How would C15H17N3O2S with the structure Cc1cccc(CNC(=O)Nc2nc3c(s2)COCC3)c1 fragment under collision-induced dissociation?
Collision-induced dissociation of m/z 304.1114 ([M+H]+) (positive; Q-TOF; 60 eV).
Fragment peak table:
Peak: 127.0330 / 1.000 "C5H7N2S+"
Peak: 105.0700 / 0.133 "C8H9+"
Peak: 100.0218 / 0.132 "C4H6NS+"
Peak: 77.0386 / 0.060 "C6H5+"
Peak: 79.0544 / 0.047 "C6H7+"
Peak: 157.0437 / 0.041 "C6H9N2OS+"
Peak: 153.0124 / 0.037 "C6H5N2OS+"
Peak: 103.0548 / 0.033 "C8H7+"
Peak: 68.0497 / 0.031
